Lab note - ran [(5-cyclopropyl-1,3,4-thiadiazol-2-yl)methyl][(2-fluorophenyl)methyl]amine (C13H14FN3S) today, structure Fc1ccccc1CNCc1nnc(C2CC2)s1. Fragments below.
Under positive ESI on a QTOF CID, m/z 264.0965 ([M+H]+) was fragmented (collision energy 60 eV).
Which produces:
'68.050': 0.025
'83.030': 0.229
'89.039': 0.024
'109.045': 1.000
'127.033': 0.055
Ion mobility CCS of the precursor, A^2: 159.5
